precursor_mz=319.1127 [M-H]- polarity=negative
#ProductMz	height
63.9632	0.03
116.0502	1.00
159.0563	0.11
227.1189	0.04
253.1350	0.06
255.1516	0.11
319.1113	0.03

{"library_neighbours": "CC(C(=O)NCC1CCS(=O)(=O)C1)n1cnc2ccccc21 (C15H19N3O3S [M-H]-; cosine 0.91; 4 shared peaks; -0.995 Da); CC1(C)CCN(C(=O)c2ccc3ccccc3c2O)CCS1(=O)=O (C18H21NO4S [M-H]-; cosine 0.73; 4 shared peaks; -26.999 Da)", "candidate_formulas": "C16H18ClFN4 (-1.3 ppm), C16H20N2O3S (+1.6 ppm), C14H22F2N2S2 (+2.3 ppm); 55 CHNOPSFCl formulas within 10 ppm", "formula": "C16H20N2O3S", "precursor_ion": "C16H19N2O3S-", "fragments": "255.1516 C16H19N2O-; 253.1350 C16H17N2O-; 227.1189 C14H15N2O-; 159.0563 C9H7N2O-; 116.0502 C8H6N-", "neutral_losses": "O2S (sulfur dioxide) to 255.1516", "smiles": "O=C(NCCC1CCS(=O)(=O)CC1)c1cc2ccccc2[nH]1", "instrument": "Bruker timsTOF Pro 2", "collision_energy": "40 eV", "ccs": "179.6"}
